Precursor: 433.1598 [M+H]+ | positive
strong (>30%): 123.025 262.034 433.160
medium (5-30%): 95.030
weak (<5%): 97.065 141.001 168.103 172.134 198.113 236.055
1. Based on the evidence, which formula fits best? C22H25FN2O4S
2. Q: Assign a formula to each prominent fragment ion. 262.034 C13H9FNO2S+; 123.025 C7H4FO+; 95.030 C6H4F+
3. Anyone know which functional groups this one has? amide, benzene ring, morpholine, thiophene, aryl fluoride
4. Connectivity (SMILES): Cc1cc(NC(=O)c2cccc(F)c2)sc1C(=O)N1CC(C)OC2(CCOCC2)C1
5. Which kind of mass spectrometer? Bruker timsTOF Pro 2
6. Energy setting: stepped 20/40/60 eV
7. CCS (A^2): 209.2
